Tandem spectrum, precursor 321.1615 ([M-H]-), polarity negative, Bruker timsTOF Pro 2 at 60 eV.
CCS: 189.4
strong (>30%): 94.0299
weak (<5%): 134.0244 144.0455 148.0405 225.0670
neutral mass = 322.1681
formula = C20H22N2O2
fragments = 225.0670 C13H9N2O2-; 134.0244 C7H4NO2-; 94.0299 C5H4NO-
smiles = O=C(CC1CCCC2CC12)Nc1cccc(Oc2ccncc2)c1
name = 2-{bicyclo[4.1.0]heptan-2-yl}-N-[3-(pyridin-4-yloxy)phenyl]acetamide
